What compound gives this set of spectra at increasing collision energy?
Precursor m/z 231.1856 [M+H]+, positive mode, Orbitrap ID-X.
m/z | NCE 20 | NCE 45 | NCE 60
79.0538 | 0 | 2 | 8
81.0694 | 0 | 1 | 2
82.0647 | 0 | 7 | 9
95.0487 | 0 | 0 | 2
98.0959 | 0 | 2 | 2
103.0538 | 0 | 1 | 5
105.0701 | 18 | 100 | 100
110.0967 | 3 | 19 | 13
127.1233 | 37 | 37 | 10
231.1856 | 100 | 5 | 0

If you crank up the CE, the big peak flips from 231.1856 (C15H23N2+) to 105.0701 (C8H9+).
fragments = 127.1233 C7H15N2+; 110.0967 C7H12N+; 105.0701 C8H9+
formula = C15H22N2
smiles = CC(NC1CN2CCC1CC2)c1ccccc1
